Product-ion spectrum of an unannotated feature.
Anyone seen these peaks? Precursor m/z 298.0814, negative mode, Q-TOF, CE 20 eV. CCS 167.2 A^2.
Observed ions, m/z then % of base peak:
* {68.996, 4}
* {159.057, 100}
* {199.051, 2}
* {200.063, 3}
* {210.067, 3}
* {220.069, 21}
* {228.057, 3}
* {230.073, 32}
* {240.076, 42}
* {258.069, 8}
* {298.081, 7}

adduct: [M-H]-
formula: C13H12F3N3O2
smiles: O=C(COc1ccc(-n2cccn2)cc1)NCC(F)(F)F
